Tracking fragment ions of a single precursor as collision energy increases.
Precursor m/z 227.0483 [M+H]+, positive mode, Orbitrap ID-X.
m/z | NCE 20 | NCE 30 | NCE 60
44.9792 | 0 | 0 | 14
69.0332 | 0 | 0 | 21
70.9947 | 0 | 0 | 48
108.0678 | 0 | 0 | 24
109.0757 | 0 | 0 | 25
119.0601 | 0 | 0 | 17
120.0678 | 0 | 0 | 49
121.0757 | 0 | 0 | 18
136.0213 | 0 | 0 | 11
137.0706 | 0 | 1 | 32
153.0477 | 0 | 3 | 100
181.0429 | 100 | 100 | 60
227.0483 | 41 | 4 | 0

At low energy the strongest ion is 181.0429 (C8H9N2OS+), but at high energy 153.0477 (C7H9N2S+) outgrows it.
Give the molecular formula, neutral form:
C9H10N2O3S
Propose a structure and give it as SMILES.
C(C(=O)O)c1csc(N2CCCC2=O)n1
